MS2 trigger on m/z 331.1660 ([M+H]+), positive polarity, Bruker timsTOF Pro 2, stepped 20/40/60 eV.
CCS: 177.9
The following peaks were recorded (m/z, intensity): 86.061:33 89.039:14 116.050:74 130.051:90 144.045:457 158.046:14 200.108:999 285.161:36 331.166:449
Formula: C18H22N2O4. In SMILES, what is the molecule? CC(C)Cn1cc(C(=O)N2CCOC(C(=O)O)C2)c2ccccc21. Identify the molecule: 4-[1-(2-methylpropyl)-1H-indole-3-carbonyl]morpholine-2-carboxylic acid.
